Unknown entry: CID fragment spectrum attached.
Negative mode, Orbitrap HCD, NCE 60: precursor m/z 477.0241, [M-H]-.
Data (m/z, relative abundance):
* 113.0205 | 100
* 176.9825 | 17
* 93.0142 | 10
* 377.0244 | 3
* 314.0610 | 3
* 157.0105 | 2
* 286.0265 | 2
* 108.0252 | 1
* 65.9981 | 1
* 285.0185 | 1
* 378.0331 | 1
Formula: C20H13ClF2N4O4S
Smiles: COc1ncc(-c2ccc3ncc(Cl)c(=O)n3c2)cc1NS(=O)(=O)c1ccc(F)cc1F
Name: PI3K/mTOR Inhibitor-2
